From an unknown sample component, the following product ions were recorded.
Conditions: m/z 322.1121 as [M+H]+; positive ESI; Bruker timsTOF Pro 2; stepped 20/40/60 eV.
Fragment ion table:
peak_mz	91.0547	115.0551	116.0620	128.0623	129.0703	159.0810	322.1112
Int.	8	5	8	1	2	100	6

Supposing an [M+H]+ ion, M works out to 322.1121 - 1.0073 = 321.1048 Da.
50 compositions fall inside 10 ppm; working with C16H19NO4S (+4.2 ppm; RDBE 8).
Major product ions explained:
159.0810 C11H11O+, loss of C5H9NO3S
116.0620 C9H8+, loss of C7H12NO4S
115.0551 C9H7+, loss of C7H13NO4S
Substructure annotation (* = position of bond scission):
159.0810 *Cc1coc2cc(C)cc(C)c12
Identification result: 2-(4,6-dimethyl-1-benzofuran-3-yl)-N-(1,1-dioxo-1lambda6-thiolan-3-yl)acetamide (C16H19NO4S) with SMILES Cc1cc(C)c2c(CC(=O)NC3CCS(=O)(=O)C3)coc2c1.
